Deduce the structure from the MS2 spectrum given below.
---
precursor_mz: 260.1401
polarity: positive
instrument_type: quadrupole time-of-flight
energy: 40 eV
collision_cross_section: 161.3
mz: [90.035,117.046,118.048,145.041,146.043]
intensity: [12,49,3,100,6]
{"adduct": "[M+H]+", "formula": "C14H17N3O2", "smiles": "CCC1(O)CCN(C(=O)c2ccc3[nH]ncc3c2)C1", "name": "3-ethyl-1-(1H-indazole-5-carbonyl)pyrrolidin-3-ol"}
